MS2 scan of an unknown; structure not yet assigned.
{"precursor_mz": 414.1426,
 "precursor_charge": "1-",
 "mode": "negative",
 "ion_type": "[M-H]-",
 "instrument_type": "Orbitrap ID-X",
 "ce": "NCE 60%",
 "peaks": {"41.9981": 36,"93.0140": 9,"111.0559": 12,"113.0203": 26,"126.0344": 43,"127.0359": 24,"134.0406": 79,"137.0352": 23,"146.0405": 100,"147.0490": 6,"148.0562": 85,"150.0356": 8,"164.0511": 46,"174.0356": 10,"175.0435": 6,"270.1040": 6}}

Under [M-H]-, neutral M equals 414.1426 + 1.0073 = 415.1499 Da.
Of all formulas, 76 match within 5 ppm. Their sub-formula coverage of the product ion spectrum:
C15H17F4N9O +1.6 ppm, 96%
C22H20F3N3O2 -2.1 ppm, 99%
C17H23F2N5O3S +2.2 ppm, 99%
Equal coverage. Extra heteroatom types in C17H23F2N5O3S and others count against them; C22H20F3N3O2 stands (-2.1 ppm, RDBE 13).
Formulas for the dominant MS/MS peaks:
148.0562 C9H7FN-, loss of C13H12F2N2O2
146.0405 C9H5FN-, loss of C13H14F2N2O2
137.0352 C6H5N2O2-, loss of C16H14F3N
134.0406 C8H5FN-, loss of C14H14F2N2O2
127.0359 C7H5F2-, loss of C15H14FN3O2
126.0344 C9H4N-, loss of C13H15F3N2O2
113.0203 C6H3F2-, loss of C16H16FN3O2
111.0559 C5H7N2O-, loss of C17H12F3NO
41.9981 CNO-, loss of C21H19F3N2O; cyanate
Formula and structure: C22H20F3N3O2; O=C(Cc1c[nH]c2ccc(F)cc12)NC1CCCN(Cc2ccc(F)cc2F)C1=O
